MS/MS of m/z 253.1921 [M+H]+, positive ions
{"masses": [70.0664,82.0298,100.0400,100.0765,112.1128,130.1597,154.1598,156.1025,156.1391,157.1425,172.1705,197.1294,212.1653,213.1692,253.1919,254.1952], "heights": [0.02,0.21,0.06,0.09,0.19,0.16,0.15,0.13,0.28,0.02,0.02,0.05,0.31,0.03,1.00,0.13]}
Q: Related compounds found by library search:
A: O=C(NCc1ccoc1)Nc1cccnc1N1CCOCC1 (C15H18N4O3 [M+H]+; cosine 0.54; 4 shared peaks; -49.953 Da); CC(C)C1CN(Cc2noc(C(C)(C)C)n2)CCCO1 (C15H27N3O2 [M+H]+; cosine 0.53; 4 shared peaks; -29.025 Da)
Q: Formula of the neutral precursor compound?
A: C14H24N2O2
Q: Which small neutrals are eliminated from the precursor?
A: C4H8 (butene) to 197.1294
Q: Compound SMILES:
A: CCCCN(CCCC)C(=O)Cc1cc(C)no1
Q: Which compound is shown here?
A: N,N-dibutyl-2-(3-methyl-1,2-oxazol-5-yl)acetamide
Q: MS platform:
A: Bruker timsTOF Pro 2
Q: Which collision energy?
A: 20 eV
